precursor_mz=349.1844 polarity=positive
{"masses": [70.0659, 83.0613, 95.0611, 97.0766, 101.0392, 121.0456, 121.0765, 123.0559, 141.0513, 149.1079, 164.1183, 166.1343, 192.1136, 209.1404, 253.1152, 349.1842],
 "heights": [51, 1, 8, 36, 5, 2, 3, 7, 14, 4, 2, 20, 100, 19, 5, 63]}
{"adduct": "[M+H]+", "neutral_mass": "348.1762", "formula": "C18H22F2N4O", "precursor_ion": "C18H23F2N4O+", "fragments": "253.1152 C13H15F2N2O+; 209.1404 C10H17N4O+; 192.1136 C10H14N3O+; 166.1343 C9H16N3+; 141.0513 C8H7F2+; 123.0559 C6H7N2O+; 97.0766 C5H9N2+; 70.0659 C4H8N+", "diagnostic_ions": "70.0659 = pyrrolinium (proline/pyrrolidine immonium)", "smiles": "CC(NC(=O)N1CCCC1Cc1ccnn1C)c1cccc(F)c1F", "name": "(2S)-N-[1-(2,3-difluorophenyl)ethyl]-2-[(1-methyl-1H-pyrazol-5-yl)methyl]pyrrolidine-1-carboxamide", "instrument": "Bruker timsTOF Pro 2", "collision_energy": "stepped 20/40/60 eV", "ccs": "175.3"}
